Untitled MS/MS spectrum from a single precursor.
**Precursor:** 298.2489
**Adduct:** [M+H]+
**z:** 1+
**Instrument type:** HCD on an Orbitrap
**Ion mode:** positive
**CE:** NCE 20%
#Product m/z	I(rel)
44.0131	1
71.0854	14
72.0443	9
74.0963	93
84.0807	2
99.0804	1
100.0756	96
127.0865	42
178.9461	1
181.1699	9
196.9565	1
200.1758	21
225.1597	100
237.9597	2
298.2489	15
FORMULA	C16H31N3O2
SMILES	CCC(CC)C(=O)N1CCC(NC(=O)N(CC)CC)CC1
